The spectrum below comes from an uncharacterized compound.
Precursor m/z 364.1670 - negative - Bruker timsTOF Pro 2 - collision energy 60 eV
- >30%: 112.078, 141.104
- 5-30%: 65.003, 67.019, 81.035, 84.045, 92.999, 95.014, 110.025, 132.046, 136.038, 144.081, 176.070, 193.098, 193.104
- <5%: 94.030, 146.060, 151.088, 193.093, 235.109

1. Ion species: [M-H]-
2. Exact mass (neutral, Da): 365.1739
3. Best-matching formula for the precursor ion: C21H22N3O3-
4. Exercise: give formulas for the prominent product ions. 193.098 C10H13N2O2-, 141.104 C7H13N2O-, 112.078 C6H10NO-, 92.999 C5HO2-, 84.045 C4H6NO-
5. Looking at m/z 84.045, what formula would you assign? C4H6NO-
6. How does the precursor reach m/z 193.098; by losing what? C11H9NO
7. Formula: C21H23N3O3
8. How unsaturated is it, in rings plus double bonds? 12
9. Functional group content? amide; benzene ring; indole; piperidine; furan
10. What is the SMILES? C1(NC(=O)CCc2c[nH]c3ccccc23)CCN(C(=O)c2ccco2)CC1
